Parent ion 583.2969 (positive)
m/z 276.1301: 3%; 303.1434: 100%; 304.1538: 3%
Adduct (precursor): [2M+Na]+
What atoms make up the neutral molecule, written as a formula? C13H20N4O3
For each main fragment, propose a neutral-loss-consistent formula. 303.1434 C13H20N4NaO3+
Instrument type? Bruker timsTOF Pro 2
CE: 20/40/60 eV combined
CCS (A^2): 216.2
